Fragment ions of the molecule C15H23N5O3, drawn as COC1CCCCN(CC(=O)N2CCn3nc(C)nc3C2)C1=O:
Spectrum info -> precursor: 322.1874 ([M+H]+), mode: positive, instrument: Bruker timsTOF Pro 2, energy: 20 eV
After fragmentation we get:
m/z (Th) | rel_int (%) | ion
:--- | :--- | :---
184.0976 | 100 | C9H14NO3+
156.1025 | 38 | C8H14NO2+
128.1077 | 18 | C7H14NO+
322.1886 | 8 | C15H24N5O3+
98.0973 | 4 | C6H12N+
